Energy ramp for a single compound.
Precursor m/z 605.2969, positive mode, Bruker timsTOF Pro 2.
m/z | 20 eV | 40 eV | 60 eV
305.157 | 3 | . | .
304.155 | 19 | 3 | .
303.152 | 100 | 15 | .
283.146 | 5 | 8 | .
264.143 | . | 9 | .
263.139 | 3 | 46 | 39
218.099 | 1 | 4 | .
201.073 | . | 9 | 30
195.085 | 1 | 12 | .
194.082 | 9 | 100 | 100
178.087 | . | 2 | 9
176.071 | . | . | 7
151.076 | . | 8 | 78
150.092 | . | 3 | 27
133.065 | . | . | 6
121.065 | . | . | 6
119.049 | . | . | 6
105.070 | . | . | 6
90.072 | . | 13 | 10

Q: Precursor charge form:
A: [2M+H]+
Q: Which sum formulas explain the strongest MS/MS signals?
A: 263.139 C14H19N2O3+, 201.073 C10H11F2O2+, 194.082 C10H12NO3+, 151.076 C9H11O2+, 150.092 C9H12NO+
Q: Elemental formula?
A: C14H20F2N2O3
Q: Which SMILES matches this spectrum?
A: CCCNC(=O)NCCc1ccc(OC)c(OC(F)F)c1
Q: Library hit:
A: 1-{2-[3-(difluoromethoxy)-4-methoxyphenyl]ethyl}-3-propylurea
